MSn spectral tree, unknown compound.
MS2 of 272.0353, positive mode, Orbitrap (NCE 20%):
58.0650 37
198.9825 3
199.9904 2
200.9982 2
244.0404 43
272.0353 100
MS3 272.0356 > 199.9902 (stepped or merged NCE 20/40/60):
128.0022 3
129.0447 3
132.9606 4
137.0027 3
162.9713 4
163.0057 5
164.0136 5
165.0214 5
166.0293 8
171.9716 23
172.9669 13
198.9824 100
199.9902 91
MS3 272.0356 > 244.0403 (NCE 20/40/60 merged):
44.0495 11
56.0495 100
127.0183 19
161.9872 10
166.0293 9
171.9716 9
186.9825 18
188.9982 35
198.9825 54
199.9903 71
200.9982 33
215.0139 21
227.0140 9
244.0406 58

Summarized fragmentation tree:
C11H12Cl2N3O+ -(CO)-> C10H12Cl2N3+
Q: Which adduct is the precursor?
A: [M+H]+
Q: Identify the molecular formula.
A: C11H11Cl2N3O
Q: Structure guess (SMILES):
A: O=C1Nc2cc(Cl)c(Cl)cc2N2CCNCC12
Q: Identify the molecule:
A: (Rac)-WAY-161503
